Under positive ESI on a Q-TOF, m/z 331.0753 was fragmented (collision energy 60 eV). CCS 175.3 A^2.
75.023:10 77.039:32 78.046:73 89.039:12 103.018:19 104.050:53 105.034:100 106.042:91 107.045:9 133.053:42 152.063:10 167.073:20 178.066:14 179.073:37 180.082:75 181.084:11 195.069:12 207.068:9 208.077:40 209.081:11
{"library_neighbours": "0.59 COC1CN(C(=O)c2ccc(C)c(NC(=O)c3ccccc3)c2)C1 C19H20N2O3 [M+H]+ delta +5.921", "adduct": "[M+H-CH3OH]+", "neutral_mass": "362.0936", "formula": "C17H18N2O5S", "precursor_ion": "C16H15N2O4S+", "fragments": "106.042 C7H6O+; 105.034 C7H5O+; 78.046 C6H6+", "diagnostic_ions": "105.034 = benzoyl; 77.039 = phenyl", "rdbe": "10", "smiles": "CNC(=O)c1ccc(S(=O)(=O)Nc2cccc(C)c2C(=O)OC)cc1"}
